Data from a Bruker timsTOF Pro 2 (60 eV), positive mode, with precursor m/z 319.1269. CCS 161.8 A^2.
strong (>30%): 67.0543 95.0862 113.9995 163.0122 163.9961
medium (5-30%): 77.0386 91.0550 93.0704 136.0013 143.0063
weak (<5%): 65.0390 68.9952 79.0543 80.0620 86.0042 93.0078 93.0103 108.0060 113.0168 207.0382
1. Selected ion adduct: [M+H]+
2. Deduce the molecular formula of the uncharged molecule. C14H17F3N2O3
3. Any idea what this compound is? 4-[5-(trifluoromethyl)-1,3-oxazole-4-carbonyl]-1-oxa-4-azaspiro[5.5]undecane
4. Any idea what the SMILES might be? O=C(c1ncoc1C(F)(F)F)N1CCOC2(CCCCC2)C1
